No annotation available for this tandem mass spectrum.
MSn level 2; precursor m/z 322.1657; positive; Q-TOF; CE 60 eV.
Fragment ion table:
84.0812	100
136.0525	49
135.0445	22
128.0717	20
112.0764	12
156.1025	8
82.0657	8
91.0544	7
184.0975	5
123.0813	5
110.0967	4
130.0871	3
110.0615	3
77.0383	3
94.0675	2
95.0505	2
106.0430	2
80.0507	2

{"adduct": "[M+H]+", "formula": "C17H23NO5", "smiles": "COc1cc(C)ccc1OCCC(=O)N1CCCC(C(=O)O)C1"}
